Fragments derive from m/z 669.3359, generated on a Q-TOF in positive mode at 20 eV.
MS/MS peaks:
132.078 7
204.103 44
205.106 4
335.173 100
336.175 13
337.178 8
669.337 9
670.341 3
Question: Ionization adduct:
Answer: [2M+H]+
Question: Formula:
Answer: C16H22N4O4
Question: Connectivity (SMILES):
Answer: CCC1Oc2cc(C(C)NC(=O)CNC(=O)CN)ccc2NC1=O
